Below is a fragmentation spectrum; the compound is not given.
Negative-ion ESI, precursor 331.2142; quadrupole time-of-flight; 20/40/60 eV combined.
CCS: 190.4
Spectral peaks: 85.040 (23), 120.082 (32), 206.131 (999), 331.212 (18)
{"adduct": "[M-H]-", "formula": "C18H28N4O2", "groups": "amide, primary amine, urea, benzene ring", "smiles": "CC(N)c1ccc(C(=O)NCCNC(=O)NC2CCCCC2)cc1"}
